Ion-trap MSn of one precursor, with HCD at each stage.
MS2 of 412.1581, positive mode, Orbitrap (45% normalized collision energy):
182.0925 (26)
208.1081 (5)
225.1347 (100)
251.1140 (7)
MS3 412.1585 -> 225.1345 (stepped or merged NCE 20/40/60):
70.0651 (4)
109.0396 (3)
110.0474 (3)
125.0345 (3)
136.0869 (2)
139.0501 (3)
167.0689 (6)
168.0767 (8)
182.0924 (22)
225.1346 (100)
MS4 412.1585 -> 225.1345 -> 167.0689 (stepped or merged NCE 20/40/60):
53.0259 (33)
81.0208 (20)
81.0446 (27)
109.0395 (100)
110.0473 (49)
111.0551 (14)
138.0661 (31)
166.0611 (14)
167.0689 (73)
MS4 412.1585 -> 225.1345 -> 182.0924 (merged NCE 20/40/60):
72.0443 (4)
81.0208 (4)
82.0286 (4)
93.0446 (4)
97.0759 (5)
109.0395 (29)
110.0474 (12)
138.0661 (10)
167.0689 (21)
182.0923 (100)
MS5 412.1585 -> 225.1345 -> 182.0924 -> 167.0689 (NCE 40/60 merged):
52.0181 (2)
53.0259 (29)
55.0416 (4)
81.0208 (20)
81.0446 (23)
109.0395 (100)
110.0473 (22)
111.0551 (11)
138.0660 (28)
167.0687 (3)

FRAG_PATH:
C18H21F3N5O3+ -(C8H4F3NO)-> C10H17N4O2+ -(C3H8N)-> C7H9N3O2+
C18H21F3N5O3+ -(C8H4F3NO)-> C10H17N4O2+ -(C2H5N)-> C8H12N3O2+ -(CH3)-> C7H9N3O2+
ADDUCT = [M+H]+
FORMULA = C18H20F3N5O3
SMILES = COc1cc(N2CCN(C(=O)Nc3cccc(C(F)(F)F)c3)CC2)nc(OC)n1
